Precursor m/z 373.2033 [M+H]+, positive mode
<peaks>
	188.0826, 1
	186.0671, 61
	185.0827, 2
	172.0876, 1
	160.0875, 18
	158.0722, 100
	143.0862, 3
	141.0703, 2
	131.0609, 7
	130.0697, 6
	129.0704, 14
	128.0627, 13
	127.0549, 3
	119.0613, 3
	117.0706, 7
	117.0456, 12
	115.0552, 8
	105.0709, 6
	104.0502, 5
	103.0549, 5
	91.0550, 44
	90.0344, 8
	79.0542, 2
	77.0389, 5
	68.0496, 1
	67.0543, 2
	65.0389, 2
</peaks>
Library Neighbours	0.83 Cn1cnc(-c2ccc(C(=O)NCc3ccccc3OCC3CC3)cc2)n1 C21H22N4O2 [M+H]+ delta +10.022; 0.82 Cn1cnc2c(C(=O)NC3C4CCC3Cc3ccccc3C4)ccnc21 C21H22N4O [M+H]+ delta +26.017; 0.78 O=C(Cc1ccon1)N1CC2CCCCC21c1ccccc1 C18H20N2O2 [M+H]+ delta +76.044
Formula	C23H24N4O
Fragments	186.0671 C10H8N3O+, 160.0875 C9H10N3+, 158.0722 C9H8N3+, 129.0704 C10H9+, 91.0550 C7H7+
Smiles	Cc1nc(-c2ccc(C(=O)N3C4CCC3CC(c3ccccc3)C4)cc2)n[nH]1
Instrument	Bruker timsTOF Pro 2
Collision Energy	60 eV
Ccs	199.0
